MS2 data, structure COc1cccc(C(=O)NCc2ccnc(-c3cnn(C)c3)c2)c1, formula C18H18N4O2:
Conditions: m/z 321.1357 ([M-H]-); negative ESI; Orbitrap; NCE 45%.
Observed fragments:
321.1351 12
305.1030 34
213.0772 19
186.0662 24
158.0715 100
95.0248 11
92.0260 13
